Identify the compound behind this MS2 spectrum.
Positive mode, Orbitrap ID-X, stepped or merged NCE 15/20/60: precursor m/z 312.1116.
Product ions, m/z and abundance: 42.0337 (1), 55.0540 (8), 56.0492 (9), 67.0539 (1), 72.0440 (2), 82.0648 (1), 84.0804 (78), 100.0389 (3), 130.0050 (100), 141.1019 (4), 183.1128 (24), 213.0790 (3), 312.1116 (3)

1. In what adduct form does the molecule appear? [M+H]+
2. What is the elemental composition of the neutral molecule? C14H18ClN3O3
3. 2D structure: CC(=O)NCC(=O)N1CCC(Oc2ccncc2Cl)CC1
